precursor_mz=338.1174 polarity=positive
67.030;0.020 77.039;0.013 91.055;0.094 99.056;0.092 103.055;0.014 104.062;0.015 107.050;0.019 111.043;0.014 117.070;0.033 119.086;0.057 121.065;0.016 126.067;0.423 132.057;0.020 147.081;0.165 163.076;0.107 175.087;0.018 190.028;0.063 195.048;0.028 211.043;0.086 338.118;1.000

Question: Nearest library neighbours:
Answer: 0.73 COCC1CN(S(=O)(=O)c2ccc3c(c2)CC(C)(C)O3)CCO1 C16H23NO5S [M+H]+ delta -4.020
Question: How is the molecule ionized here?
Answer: [M+H]+
Question: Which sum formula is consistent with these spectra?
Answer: C15H19N3O4S
Question: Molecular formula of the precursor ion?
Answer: C15H20N3O4S+
Question: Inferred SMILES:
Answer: COc1cc(NS(=O)(=O)c2ccc3c(c2)CC(C)(C)O3)n(C)n1
Question: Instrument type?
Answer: Bruker timsTOF Pro 2
Question: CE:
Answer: stepped 20/40/60 eV
Question: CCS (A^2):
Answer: 183.1
